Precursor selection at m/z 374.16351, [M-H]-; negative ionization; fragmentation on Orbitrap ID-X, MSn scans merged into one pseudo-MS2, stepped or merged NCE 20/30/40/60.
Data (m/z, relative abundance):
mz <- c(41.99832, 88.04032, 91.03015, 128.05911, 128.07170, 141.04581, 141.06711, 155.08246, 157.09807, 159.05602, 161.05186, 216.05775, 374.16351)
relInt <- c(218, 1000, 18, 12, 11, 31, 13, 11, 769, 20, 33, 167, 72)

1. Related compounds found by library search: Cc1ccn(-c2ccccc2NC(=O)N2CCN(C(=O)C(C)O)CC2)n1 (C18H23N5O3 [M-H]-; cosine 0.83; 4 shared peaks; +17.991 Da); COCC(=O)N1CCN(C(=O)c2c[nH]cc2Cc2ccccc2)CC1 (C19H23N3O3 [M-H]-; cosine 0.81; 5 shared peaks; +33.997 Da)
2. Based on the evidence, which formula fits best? C18H22FN5O3
3. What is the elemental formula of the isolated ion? C18H21FN5O3-
4. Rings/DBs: 10
5. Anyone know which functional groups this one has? amide; methoxy; urea; benzene ring; piperazine; imidazole; aryl fluoride
6. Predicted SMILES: COCC(=O)N1CCN(C(=O)NCc2ccc(-n3ccnc3)c(F)c2)CC1
7. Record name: N-{[3-fluoro-4-(1H-imidazol-1-yl)phenyl]methyl}-4-(2-methoxyacetyl)piperazine-1-carboxamide
